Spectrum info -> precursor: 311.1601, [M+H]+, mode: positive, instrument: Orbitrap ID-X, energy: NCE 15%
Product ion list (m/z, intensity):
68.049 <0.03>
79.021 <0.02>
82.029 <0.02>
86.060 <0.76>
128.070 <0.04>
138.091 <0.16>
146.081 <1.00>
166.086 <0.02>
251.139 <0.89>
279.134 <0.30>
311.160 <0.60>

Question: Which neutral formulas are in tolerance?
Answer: C15H22N2O5 (-0.2 ppm), C15H28ClFOS (-1.7 ppm), C10H23ClN6O3 (+2.6 ppm), C12H23FN2O6 (-3.8 ppm); 14 CHNOPSFCl formulas within 5 ppm
Question: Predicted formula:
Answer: C15H22N2O5
Question: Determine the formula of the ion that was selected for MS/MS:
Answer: C15H23N2O5+
Question: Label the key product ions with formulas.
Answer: 279.134 C14H19N2O4+, 251.139 C13H19N2O3+, 146.081 C6H12NO3+, 138.091 C8H12NO+, 86.060 C4H8NO+
Question: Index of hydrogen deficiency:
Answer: 6
Question: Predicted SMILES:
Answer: COC(=O)C1CC(O)CN1C(=O)C(c1cc(C)no1)C(C)C
